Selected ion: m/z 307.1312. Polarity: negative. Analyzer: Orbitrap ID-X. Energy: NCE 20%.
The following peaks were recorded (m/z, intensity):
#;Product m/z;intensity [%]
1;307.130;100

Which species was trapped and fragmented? [M-H]-
Elemental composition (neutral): C16H16N6O
double_bond_equivalents: 12
